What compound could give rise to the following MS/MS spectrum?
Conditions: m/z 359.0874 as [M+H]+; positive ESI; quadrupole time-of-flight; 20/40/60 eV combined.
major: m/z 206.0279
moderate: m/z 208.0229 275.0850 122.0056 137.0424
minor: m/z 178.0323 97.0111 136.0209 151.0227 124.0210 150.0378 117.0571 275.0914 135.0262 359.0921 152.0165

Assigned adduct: [M+H]+. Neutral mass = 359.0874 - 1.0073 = 358.0801 Da.
Taking C18H18N2O2S2 from the 131 candidates at 10 ppm (-2.4 ppm error, RDBE 11).
The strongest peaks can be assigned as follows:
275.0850 C14H15N2O2S+, loss of C4H4S
208.0229 C13H6NS+, loss of C5H13NO2S
206.0279 C10H8NO2S+, loss of C8H11NS
178.0323 C9H8NOS+, loss of C9H11NOS
137.0424 C8H9S+, loss of C10H10N2O2S
122.0056 C6H4NS+, loss of C12H15NO2S
97.0111 C5H5S+, loss of C13H14N2O2S
Fragment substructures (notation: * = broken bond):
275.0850 *C1CCCN1C(=O)c1ccc2c(c1)NC(=O)CCS2
206.0279 *C(=O)c1ccc2c(c1)NC(=O)CCS2
178.0323 *c1ccc2c(c1)NC(=O)CCS2
137.0424 *CCCC(*)c1cccs1
ID: O=C1CCSc2ccc(C(=O)N3CCCC3c3cccs3)cc2N1  FORMULA: C18H18N2O2S2
